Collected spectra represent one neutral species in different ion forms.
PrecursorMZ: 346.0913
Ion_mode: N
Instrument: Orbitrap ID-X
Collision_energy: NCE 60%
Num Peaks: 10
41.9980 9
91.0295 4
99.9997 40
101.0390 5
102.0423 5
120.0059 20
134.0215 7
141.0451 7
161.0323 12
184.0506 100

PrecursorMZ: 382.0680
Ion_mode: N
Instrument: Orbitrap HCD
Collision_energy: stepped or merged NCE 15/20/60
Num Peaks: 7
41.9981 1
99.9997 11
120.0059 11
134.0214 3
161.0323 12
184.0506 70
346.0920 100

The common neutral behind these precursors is 347.0986 from 346.0913 as [M-H]-, 347.0986 from 382.0680 as [M+Cl]-.
Molecular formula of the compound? C16H12F3N5O. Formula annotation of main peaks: from the [M+Cl]- precursor, 184.0506 C10H6N3O-, 161.0323 C6H4F3N2-. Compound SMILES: Cc1nc(C(=O)Nc2cccc(-c3ccn[nH]3)c2)cc(C(F)(F)F)n1.
